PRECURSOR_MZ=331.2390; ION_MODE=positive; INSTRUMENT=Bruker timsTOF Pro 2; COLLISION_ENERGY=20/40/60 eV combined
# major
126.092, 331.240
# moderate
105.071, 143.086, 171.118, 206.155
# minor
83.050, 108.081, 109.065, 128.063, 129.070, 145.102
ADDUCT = [M+H]+
FORMULA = C20H30N2O2
SMILES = Cc1ccccc1C1(CNC(=O)CC2CCCNC2)CCOCC1
